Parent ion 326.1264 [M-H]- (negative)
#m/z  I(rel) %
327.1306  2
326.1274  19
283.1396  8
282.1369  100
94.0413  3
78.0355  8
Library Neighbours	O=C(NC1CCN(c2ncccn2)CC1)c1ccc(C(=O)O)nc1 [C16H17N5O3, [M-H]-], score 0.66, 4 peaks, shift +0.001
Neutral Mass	327.1331
Formula	C16H17N5O3
Fragments	282.1369 C15H16N5O-, 78.0355 C5H4N-
Smiles	O=C(NC1CCCN(c2ncccn2)C1)c1ccc(C(=O)O)nc1
Instrument	Bruker timsTOF Pro 2
Collision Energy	stepped 20/40/60 eV
Ccs	181.3
